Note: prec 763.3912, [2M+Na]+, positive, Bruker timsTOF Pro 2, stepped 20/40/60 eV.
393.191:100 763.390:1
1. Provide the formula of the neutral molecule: C20H26N4O3
